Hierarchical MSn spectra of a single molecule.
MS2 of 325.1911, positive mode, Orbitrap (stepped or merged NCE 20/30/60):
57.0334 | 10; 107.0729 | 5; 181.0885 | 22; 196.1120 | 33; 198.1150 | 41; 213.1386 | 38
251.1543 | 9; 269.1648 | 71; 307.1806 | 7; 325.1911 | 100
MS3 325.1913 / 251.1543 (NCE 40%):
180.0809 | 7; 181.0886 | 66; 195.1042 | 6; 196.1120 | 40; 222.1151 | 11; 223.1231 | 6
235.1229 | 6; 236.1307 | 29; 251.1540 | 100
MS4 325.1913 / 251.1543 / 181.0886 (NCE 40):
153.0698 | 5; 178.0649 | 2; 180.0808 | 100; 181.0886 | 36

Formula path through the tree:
C20H25N2O2+, minus C3H6O2 gives C17H19N2+
{"adduct": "[M+H]+", "formula": "C20H24N2O2", "smiles": "CCC(=O)Nc1ccc(-c2ccc(NC(=O)CC)c(C)c2)cc1C"}
